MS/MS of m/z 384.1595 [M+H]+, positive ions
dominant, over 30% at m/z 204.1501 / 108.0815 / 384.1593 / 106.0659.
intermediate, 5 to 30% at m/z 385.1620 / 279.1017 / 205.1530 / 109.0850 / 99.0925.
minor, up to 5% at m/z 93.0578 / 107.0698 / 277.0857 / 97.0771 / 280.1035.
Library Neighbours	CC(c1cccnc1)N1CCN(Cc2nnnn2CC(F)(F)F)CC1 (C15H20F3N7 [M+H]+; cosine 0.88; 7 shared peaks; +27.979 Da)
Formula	C20H22ClN5O
Precursor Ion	C20H23ClN5O+
Fragments	279.1017 C13H16ClN4O+, 204.1501 C12H18N3+, 108.0815 C7H10N+, 106.0659 C7H8N+, 99.0925 C5H11N2+
Groups	tertiary amine, benzene ring, pyridine, piperazine, aryl chloride
Smiles	Cc1ncccc1CN1CCN(Cc2nc(-c3ccc(Cl)cc3)no2)CC1
Name	1-{[3-(4-chlorophenyl)-1,2,4-oxadiazol-5-yl]methyl}-4-[(2-methylpyridin-3-yl)methyl]piperazine
Instrument	Bruker timsTOF Pro 2
Collision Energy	20 eV
Ccs	204.8
